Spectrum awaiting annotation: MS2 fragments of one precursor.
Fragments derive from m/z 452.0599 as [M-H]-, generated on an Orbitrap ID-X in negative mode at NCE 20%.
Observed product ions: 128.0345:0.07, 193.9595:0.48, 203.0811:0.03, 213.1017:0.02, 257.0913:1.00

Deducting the [M-H]- adduct from the precursor gives 452.0599 + 1.0073 = 453.0672 Da.
The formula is C22H20BrN3O3 (-3.6 ppm, RDBE 14).
Reading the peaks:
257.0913 C14H13N2O3-, loss of C8H6BrN
193.9595 C8H5BrN-, loss of C14H14N2O3
128.0345 C5H6NO3-, loss of C17H13BrN2
Annotation: O=C(CCn1ccc2c(Br)cccc21)NC(Cc1c[nH]c2ccccc12)C(=O)O, C22H20BrN3O3
Isomers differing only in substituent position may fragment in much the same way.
